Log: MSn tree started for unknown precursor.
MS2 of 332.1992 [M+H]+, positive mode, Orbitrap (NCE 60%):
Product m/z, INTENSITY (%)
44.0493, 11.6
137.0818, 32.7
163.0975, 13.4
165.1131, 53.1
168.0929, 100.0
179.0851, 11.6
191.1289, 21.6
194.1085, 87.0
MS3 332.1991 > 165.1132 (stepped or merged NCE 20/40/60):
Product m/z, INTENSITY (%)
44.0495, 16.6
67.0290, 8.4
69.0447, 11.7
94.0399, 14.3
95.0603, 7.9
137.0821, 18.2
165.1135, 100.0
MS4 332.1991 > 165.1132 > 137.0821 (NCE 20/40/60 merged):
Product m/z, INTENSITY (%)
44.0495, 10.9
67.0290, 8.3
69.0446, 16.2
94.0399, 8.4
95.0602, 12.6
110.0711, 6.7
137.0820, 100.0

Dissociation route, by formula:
C16H23FN7+ -(C8H10FN3)-> C8H13N4+ -(C2H4)-> C6H9N4+
Which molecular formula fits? C16H22FN7. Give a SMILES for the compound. CCNc1nccc(N2CCN(c3ncnc(CC)c3F)CC2)n1.
